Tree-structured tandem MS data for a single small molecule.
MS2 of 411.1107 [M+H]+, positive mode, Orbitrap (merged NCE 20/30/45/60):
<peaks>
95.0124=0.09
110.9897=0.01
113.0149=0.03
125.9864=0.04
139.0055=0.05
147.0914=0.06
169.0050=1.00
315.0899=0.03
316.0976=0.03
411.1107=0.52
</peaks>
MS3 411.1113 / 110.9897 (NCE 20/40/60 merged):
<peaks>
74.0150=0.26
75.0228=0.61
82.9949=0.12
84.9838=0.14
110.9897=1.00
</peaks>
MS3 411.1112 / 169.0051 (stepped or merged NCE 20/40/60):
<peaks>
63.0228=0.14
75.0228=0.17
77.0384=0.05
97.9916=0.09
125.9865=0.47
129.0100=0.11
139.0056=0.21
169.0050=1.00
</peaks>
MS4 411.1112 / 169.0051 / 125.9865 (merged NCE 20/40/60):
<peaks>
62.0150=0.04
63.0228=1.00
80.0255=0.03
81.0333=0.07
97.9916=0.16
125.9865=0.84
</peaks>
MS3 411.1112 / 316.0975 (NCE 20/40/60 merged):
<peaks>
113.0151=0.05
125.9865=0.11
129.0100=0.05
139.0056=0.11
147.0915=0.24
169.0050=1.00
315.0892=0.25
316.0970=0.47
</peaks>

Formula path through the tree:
C22H20ClN2O4+, minus C14H14N2O2 gives C8H6ClO2+, minus C2H3O gives C6H3ClO+
MolecularFormula: C22H19ClN2O4
Putative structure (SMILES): c1(C(=O)N2CCCc3cc(NC(=O)c4cc(Cl)ccc4OC)ccc32)ccco1
